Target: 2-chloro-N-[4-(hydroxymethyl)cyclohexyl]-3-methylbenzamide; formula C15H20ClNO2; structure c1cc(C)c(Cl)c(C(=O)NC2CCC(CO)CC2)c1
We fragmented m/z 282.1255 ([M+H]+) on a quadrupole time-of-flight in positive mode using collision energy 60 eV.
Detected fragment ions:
65.039 8
67.055 22
77.039 10
89.039 38
91.055 83
93.071 9
95.086 15
99.000 17
125.016 100
153.011 43
Ion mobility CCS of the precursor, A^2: 167.7
